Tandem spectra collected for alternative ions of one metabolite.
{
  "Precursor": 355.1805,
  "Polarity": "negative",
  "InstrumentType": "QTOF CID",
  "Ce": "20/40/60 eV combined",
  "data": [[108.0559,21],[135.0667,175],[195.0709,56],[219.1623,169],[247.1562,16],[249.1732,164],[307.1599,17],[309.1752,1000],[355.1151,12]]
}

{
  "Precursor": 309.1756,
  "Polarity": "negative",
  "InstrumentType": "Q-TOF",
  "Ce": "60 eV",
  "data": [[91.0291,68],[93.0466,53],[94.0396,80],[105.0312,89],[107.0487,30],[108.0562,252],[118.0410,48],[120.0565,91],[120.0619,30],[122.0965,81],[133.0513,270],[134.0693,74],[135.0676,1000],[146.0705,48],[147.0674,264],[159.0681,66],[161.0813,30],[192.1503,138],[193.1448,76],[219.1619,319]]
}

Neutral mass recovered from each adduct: 310.1823 from 355.1805 as [M+HCOO]-, 310.1829 from 309.1756 as [M-H]-.
formula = C15H26N4OS
fragments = from the [M-H]- precursor, 192.1503 C11H18N3-, 147.0674 C7H7N4-, 135.0676 C6H7N4-, 133.0513 C6H5N4-, 108.0562 C5H6N3-
name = 4,4-dimethyl-2-{[6-(thiomorpholin-4-yl)pyrimidin-4-yl]amino}pentan-1-ol
smiles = C(CO)(CC(C)(C)C)Nc1cc(N2CCSCC2)ncn1
